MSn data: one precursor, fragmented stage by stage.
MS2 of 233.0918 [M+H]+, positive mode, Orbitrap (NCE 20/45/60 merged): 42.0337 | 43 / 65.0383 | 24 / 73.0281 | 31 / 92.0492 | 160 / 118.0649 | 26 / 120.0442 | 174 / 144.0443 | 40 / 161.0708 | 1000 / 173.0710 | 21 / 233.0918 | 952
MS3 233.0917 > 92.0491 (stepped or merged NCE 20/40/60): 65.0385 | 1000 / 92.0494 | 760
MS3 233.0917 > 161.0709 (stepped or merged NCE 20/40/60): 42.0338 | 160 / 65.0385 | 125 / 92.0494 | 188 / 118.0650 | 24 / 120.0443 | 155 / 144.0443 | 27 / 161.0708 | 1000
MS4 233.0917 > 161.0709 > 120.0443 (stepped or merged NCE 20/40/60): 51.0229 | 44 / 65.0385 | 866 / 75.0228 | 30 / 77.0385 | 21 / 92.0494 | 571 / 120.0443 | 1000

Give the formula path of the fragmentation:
C12H13N2O3+ -(C3H4O2)-> C9H9N2O+ -(C2H3N)-> C7H6NO+
Which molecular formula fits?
C12H12N2O3
Annotation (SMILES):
c1cccc2c(=O)n(CCC(=O)O)c(C)nc12
State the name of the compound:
3-(2-METHYL-4-OXO-4H-QUINAZOLIN-3-YL)-PROPIONIC ACID
